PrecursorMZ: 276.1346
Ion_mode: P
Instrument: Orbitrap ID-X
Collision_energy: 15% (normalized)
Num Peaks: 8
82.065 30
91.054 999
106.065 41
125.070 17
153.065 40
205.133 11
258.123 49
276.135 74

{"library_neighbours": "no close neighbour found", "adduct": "[M+H]+", "formula": "C14H17N3O3", "diagnostic_ions": "91.054 = benzyl/tropylium", "groups": "amide, urea, benzene ring, piperidine", "smiles": "O=C1N2CC(CCC2C(N)=O)N1OCc1ccccc1"}
